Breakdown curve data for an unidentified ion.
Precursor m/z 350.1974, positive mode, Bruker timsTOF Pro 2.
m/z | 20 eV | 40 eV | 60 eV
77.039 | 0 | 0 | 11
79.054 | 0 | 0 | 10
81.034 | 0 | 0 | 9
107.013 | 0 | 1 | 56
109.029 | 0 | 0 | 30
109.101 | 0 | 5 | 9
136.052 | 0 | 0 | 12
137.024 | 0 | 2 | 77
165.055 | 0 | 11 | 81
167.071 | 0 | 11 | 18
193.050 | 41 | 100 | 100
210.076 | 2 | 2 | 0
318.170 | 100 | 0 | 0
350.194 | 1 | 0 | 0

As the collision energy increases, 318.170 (C18H24NO4+) gives way to 193.050 (C10H9O4+) as the dominant ion.
Question: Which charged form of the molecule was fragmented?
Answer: [M+H]+
Question: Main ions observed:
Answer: 318.170 C18H24NO4+, 193.050 C10H9O4+, 167.071 C9H11O3+, 165.055 C9H9O3+, 137.024 C7H5O3+, 136.052 C8H8O2+, 109.029 C6H5O2+, 107.013 C6H3O2+
Question: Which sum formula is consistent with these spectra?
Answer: C19H27NO5
Question: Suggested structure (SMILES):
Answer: COc1cc(C(=O)NCC2(OC)CCC(C)CC2)cc2c1OCCO2
